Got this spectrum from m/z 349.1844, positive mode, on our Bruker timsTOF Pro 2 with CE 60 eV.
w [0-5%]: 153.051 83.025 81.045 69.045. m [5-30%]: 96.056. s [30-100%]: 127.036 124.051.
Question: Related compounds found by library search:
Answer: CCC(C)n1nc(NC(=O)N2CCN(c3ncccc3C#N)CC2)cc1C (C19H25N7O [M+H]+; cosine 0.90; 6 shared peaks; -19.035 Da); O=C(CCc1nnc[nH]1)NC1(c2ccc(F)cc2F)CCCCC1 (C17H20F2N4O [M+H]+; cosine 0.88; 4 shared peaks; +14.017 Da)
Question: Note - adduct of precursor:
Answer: [M+H]+
Question: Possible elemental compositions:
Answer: C16H27F2N2O2P (-2.0 ppm), C18H22F2N4O (+2.7 ppm), C13H28F3N2O3P (-5.3 ppm), C21H21FN4 (+6.0 ppm), C12H27ClF2N4O3 (+9.0 ppm); 42 CHNOPSFCl formulas within 10 ppm
Question: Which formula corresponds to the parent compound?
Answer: C18H22F2N4O
Question: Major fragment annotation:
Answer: 153.051 C9H7F2+; 127.036 C7H5F2+; 124.051 C5H6N3O+; 96.056 C4H6N3+; 81.045 C4H5N2+
Question: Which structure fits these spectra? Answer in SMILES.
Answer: Cn1nccc1NC(=O)N1CCC(CCc2ccc(F)cc2F)CC1
